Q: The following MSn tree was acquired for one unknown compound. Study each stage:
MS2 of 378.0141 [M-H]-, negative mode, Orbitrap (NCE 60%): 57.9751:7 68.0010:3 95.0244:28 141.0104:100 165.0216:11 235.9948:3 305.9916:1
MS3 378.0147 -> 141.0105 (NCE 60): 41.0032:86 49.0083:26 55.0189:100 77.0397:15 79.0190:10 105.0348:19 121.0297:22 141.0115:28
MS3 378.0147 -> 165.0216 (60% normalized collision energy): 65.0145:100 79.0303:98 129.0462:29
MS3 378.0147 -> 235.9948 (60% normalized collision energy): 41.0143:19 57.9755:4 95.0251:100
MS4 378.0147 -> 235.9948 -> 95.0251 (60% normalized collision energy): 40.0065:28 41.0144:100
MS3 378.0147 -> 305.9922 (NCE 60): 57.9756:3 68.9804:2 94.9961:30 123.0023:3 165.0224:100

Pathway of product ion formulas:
C16H13ClN3O2S2- -(C9H7N3OS2)-> C7H6ClO-
C16H13ClN3O2S2- -(C3H4O2)-> C13H9ClN3S2-
1. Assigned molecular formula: C16H14ClN3O2S2
2. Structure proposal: Cc1cc(Cl)ccc1OC(C)C(=O)Nc1nnc(-c2cccs2)s1
